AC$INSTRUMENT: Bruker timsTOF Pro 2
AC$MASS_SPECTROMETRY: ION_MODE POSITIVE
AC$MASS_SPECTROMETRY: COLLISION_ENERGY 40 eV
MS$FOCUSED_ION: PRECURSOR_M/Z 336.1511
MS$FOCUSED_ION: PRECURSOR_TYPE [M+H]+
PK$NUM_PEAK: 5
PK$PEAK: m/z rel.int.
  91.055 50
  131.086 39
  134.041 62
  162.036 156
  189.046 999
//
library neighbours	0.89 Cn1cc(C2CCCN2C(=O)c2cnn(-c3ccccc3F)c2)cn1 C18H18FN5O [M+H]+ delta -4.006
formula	C20H18FN3O
smiles	C1(NC(=O)c2c[nH]nc2-c2ccc(F)cc2)CC1Cc1ccccc1
